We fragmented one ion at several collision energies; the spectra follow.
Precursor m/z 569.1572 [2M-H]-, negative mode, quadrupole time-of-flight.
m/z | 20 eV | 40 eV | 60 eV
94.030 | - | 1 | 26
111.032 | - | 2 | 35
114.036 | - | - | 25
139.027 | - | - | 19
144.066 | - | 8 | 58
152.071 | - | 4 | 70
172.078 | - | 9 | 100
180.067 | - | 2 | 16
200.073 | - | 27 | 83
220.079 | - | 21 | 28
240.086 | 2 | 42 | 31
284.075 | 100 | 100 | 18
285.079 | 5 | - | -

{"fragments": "284.075 C10H13F3NO5-; 240.086 C9H13F3NO3-; 220.079 C9H12F2NO3-; 200.073 C9H11FNO3-; 180.067 C9H10NO3-; 152.071 C8H10NO2-; 144.066 C6H10NO3-; 111.032 C5H5NO2-", "formula": "C10H14F3NO5", "smiles": "O=C(O)CC1COCCN1C(=O)COCC(F)(F)F", "name": "2-{4-[2-(2,2,2-trifluoroethoxy)acetyl]morpholin-3-yl}acetic acid"}
